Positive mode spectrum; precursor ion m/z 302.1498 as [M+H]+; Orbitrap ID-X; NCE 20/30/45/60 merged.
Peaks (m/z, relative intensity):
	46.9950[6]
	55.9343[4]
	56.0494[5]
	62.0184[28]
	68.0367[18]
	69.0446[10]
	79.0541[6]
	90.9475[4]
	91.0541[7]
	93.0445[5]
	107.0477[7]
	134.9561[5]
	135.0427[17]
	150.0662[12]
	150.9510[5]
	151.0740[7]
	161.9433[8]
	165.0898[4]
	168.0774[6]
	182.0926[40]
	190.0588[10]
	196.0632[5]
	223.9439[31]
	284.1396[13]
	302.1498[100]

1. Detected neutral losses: H2O (water) to 284.1396
2. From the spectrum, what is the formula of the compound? C16H19N3O3
3. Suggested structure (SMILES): COCc1nc(OC)cc(N2CC(O)(c3ccccc3)C2)n1
